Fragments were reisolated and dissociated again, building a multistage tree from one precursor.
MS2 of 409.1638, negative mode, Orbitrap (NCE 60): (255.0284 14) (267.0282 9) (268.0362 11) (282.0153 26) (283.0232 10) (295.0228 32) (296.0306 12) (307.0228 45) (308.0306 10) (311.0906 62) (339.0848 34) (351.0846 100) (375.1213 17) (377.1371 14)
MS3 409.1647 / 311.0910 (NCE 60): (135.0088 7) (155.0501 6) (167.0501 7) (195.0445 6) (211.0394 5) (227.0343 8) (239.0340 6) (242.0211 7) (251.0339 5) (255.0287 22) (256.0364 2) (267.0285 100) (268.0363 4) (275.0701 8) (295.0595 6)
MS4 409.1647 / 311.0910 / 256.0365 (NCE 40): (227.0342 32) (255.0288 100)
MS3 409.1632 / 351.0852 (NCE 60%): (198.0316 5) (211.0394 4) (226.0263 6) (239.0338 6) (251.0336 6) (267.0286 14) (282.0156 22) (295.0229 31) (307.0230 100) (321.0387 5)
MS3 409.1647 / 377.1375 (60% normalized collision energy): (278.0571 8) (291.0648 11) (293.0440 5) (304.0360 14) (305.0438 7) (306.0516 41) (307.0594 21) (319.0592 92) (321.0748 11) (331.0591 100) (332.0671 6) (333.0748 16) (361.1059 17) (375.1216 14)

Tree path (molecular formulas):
C24H25O6-, minus C6H10O gives C18H15O5-, minus C4H7 gives C14H8O5-
C24H25O6-, minus C4H10 gives C20H15O6-
C24H25O6-, minus CH4O gives C23H21O5-
1. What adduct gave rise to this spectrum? [M-H]-
2. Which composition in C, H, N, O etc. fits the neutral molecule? C24H26O6
3. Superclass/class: Benzopyrans / 1-benzopyrans
4. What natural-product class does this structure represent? Shikimates and Phenylpropanoids > Xanthones > Plant xanthones
5. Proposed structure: COc1c(O)cc2c(=O)c3c(O)cc(O)c(CC=C(C)C)c3oc2c1CC=C(C)C
6. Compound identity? Cratoxyarborenone E
